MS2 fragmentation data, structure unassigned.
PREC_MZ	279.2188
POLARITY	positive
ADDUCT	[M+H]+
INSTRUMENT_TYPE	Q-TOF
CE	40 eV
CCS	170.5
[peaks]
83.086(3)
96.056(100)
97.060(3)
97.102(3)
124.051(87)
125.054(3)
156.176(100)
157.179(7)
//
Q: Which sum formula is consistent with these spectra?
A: C15H26N4O
Q: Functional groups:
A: amide
Q: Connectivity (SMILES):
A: CCC1(CC)CCCN(C(=O)CCc2nnc[nH]2)CC1
